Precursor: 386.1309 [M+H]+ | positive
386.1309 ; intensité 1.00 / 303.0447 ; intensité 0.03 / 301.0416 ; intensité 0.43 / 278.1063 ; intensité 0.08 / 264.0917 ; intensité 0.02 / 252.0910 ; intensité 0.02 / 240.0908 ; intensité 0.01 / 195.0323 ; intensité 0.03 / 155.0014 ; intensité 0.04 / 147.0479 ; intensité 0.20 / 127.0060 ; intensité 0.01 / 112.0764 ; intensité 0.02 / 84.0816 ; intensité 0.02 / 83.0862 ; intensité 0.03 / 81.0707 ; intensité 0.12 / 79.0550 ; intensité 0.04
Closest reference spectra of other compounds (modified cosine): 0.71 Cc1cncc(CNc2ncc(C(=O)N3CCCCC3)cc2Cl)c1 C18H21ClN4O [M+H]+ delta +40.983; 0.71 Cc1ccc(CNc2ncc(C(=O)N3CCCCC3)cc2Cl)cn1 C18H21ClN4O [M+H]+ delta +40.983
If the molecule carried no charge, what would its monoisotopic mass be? 385.1227
What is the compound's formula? C17H24ClN3O3S
Can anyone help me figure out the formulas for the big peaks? 301.0416 C12H14ClN2O3S+; 278.1063 C14H17ClN3O+; 155.0014 C6H4ClN2O+; 147.0479 C6H11O2S+; 81.0707 C6H9+
What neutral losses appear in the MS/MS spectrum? C5H11N (piperidine) to 301.0416
What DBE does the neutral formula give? 7
Output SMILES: C1CC(CNc2ncc(C(=O)N3CCCCC3)cc2Cl)CS(=O)(=O)C1
MS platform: Bruker timsTOF Pro 2
Energy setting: stepped 20/40/60 eV
CCS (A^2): 194.7
